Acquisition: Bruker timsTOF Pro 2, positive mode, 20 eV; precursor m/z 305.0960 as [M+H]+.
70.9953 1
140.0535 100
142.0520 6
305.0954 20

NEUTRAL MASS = 304.0882
FORMULA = C15H16N2O3S
GROUPS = lactam, benzene ring, thiazole
SMILES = CC(C)c1nc(COc2cccc3c2NC(=O)CO3)cs1
